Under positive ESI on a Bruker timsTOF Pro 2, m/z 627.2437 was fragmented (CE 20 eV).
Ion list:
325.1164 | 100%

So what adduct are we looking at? [2M+Na]+. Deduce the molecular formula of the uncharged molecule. C16H18N2O4. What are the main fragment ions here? 325.1164 C16H18N2NaO4+.
